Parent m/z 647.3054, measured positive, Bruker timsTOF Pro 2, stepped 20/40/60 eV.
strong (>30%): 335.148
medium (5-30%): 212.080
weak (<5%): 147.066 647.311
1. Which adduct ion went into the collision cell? [2M+Na]+
2. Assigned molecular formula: C17H20N4O2
3. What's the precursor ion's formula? C34H40N8NaO4+
4. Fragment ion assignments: 335.148 C17H20N4NaO2+, 212.080 C10H11N3NaO+
5. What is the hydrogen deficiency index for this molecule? 10
6. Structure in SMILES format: Cc1ccc(C)c(-n2cnc(=O)n2C2CCN(C3CC3)C2=O)c1
